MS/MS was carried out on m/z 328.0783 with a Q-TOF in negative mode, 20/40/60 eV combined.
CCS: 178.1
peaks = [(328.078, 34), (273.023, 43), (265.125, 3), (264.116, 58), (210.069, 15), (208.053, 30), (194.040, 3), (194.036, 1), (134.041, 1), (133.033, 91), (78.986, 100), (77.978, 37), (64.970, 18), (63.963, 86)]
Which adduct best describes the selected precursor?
[M-H]-
Neutral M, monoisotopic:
329.0852
Deduce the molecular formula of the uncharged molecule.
C15H20ClNO3S
double_bond_equivalents:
6
What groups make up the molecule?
amide; sulfone; benzene ring; aryl chloride
What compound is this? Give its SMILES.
CC=CCS(=O)(=O)CC(=O)NC(CC)c1ccc(Cl)cc1
